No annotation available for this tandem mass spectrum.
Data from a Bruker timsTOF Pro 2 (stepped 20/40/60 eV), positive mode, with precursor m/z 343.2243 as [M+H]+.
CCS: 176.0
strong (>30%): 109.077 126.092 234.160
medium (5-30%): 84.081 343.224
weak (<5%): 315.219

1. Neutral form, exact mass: 342.2168
2. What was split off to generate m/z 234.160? C5H7N3
3. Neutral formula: C18H26N6O
4. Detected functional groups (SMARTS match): amide, pyrrolidine, pyrazole
5. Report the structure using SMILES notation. c1(C)[nH]nc(C)c1CCC(=O)N1CCCC1Cn1cc(C2CC2)nn1
